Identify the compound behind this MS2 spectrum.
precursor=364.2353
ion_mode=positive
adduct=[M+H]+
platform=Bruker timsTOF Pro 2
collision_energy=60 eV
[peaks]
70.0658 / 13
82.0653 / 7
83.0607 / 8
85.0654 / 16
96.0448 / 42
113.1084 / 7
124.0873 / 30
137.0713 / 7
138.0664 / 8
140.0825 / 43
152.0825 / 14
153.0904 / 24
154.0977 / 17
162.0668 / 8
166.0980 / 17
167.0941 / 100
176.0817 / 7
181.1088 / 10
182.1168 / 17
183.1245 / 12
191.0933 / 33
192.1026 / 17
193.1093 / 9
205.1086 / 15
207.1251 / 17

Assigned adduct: [M+H]+. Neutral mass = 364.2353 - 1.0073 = 363.2280 Da.
Even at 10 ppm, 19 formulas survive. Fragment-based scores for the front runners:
C18H29N5O3 +2.7 ppm, 100%
C16H26FN9 -4.1 ppm, 100%
C18H29F4N3 -4.8 ppm, 90%
C12H30N9O2P +5.5 ppm, 100%
C13H27F2N9O -7.3 ppm, 83%
In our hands C18H29N5O3 and C16H26FN9 covered the product ions equally; we went with C18H29N5O3 (+2.7 ppm, RDBE 7).
Here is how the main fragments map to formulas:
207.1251 C10H15N4O+, loss of C8H15NO2
192.1026 C11H14NO2+, loss of C7H16N4O
191.0933 C9H11N4O+, loss of C9H19NO2
167.0941 C7H11N4O+, loss of C11H19NO2
154.0977 C7H12N3O+, loss of C11H18N2O2
153.0904 C9H13O2+, loss of C9H17N5O
140.0825 C6H10N3O+, loss of C12H20N2O2
124.0873 C6H10N3+, loss of C12H20N2O3
96.0448 C5H6NO+, loss of C13H24N4O2
Observed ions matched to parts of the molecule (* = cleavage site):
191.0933 *C(*)N(C)Cc1cc(=O)[nH]c(N(C)C)n1
154.0977 *Cc1cc(=O)[nH]c(N(C)C)n1
140.0825 *c1cc(=O)[nH]c(N(C)C)n1
96.0448 *C(=O)N1CCC(*)C1
Identified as CN(C)c1nc(CN(C)C2CCN(C(=O)C3CCCOC3)C2)cc(=O)[nH]1 (molecular formula C18H29N5O3).
